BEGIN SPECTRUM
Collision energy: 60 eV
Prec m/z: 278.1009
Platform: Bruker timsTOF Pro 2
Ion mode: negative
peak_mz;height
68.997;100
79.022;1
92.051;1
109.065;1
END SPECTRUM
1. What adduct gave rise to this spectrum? [M-H]-
2. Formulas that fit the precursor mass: C12H16F3NO3 (-0.2 ppm), C18H14FNO (+8.0 ppm), C10H13F4N5 (-9.1 ppm); 23 CHNOPSFCl formulas within 10 ppm
3. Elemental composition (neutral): C12H16F3NO3
4. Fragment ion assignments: 68.997 CF3-
5. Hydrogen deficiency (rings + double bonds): 4
6. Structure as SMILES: O=C(O)C1CC1C(=O)NC(C1CCCC1)C(F)(F)F
